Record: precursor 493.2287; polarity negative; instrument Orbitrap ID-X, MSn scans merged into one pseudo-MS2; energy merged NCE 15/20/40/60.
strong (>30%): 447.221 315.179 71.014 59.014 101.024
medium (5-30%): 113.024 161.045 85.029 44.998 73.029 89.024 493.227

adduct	[M+HCOO]-
neutral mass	448.2308
diagnostic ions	113.024 = hexuronic-acid or hexose ring fragment, 59.014 = acetate or sugar cross-ring ion
formula	C21H36O10
class	Fatty Acyls / Fatty acyl glycosides
np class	Terpenoids / Monoterpenoids
smiles	C=CC(C)(CCC=C(C)C)OC1OC(COC2OCC(O)C(O)C2O)C(O)C(O)C1O
name	(R)-Linalyl beta-vicianoside
